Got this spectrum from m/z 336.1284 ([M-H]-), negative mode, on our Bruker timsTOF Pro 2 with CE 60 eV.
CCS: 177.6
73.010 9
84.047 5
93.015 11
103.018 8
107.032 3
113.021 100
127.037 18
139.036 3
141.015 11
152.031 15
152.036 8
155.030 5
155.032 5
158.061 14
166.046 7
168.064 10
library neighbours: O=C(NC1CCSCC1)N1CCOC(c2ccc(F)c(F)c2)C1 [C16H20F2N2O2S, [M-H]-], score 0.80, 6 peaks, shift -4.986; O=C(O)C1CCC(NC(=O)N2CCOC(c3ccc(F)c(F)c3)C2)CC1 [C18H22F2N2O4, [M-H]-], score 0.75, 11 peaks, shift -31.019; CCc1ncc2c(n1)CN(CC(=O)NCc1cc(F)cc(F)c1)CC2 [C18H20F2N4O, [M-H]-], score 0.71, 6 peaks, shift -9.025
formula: C15H17F2N5O2
fragments: 152.031 C8H4F2N-; 127.037 C7H5F2-; 113.021 C6H3F2-
smiles: Cn1ncnc1CNC(=O)N1CCOC(c2ccc(F)c(F)c2)C1
name: 2-(3,4-difluorophenyl)-N-[(1-methyl-1H-1,2,4-triazol-5-yl)methyl]morpholine-4-carboxamide
